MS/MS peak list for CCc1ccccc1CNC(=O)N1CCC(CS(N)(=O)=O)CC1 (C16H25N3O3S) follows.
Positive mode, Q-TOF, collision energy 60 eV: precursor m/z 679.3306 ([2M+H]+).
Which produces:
TALL, > 30 % | 119.086 [C9H11+] 179.085 205.065
MEDIUM, 5–30 % | 98.096 [C6H12N+] 124.076 [C7H10NO+] 162.059 [C6H12NO2S+]
SHORT, ≤ 5 % | 82.066 [C5H8N+] 91.056 [C4H11S+] 177.071
Collision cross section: 249.2
